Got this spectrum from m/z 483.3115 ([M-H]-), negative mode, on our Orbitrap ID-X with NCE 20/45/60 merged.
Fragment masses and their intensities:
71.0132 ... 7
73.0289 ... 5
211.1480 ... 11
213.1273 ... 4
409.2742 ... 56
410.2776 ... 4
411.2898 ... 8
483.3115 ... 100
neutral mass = 484.3189
precursor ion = C30H43O5-
formula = C30H44O5
class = Prenol lipids
np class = Terpenoids > Triterpenoids
groups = carboxylic acid; alcohol; prenyl
smiles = C=C(C)C1CC=C2C(=CCC3(C)C(C(CCC=C(C)C)C(=O)O)C(O)CC23C)C1(C)CCC(=O)O
name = Poricoic acid B
